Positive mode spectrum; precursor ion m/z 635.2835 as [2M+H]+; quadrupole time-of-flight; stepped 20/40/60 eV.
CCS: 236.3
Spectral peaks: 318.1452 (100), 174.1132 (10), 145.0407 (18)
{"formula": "C16H19N3O4", "fragments": "318.1452 C16H20N3O4+, 174.1132 C8H16NO3+, 145.0407 C8H5N2O+", "smiles": "O=C(O)COCC1CCN(C(=O)c2cc3cccnc3[nH]2)CC1"}
